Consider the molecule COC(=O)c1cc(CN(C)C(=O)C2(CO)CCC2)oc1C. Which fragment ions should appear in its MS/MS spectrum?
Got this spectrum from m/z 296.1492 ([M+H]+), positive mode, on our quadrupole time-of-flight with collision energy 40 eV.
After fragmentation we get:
High [> 30 %]: m/z 121.0288 [C7H5O2+] / 153.0550 [C8H9O3+]
Mid [5–30 %]: m/z 93.0339 [C6H5O+]
CCS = 171.4
